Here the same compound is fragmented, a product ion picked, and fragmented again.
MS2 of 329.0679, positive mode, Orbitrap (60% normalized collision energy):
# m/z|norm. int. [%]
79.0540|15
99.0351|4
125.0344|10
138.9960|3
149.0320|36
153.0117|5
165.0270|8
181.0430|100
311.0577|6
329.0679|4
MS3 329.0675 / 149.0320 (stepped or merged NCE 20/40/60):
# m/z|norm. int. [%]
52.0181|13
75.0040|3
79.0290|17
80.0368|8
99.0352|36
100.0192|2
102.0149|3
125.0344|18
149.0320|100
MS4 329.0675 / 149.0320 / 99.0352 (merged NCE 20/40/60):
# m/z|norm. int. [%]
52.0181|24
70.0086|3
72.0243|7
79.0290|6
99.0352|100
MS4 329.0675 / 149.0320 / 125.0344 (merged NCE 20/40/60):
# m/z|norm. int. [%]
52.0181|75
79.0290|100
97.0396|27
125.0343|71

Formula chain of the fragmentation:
C13H12F3N4OS+, minus C8H8N2OS gives C5H4F3N2+, minus CF2 gives C4H4FN2+
1. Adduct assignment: [M+H]+
2. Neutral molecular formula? C13H11F3N4OS
3. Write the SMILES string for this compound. C(F)(F)(F)c1ccnc(C(=O)Nc2nc3c(s2)CCCC3)n1
